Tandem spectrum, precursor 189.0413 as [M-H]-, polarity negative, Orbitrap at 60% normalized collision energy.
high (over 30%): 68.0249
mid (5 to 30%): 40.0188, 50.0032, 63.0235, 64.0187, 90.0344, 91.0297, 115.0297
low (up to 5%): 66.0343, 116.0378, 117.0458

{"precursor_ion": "C8H5N4O2-", "fragments": "90.0344 C6H4N-; 68.0249 C2H2N3-; 63.0235 C5H3-", "formula": "C8H6N4O2", "rdbe": "8", "smiles": "O=C(O)c1cncc(-n2ccnn2)c1"}
